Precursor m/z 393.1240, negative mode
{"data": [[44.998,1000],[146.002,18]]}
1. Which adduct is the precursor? [M+HCOO]-
2. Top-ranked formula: C16H20N4O3S
3. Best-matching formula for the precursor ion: C17H21N4O5S-
4. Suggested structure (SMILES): CCC(C(=O)N1CC(S(=O)(=O)c2nncn2C)C1)c1ccccc1
5. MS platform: Orbitrap ID-X
6. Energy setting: NCE 15/20/60 merged
